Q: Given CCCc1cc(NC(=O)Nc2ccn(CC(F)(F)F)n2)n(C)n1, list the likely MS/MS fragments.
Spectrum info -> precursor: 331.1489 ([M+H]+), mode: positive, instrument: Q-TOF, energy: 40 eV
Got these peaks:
166.0981 100
166.0593 39
146.0528 7
140.1192 2
124.0510 24
96.0560 4
Collision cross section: 174.3
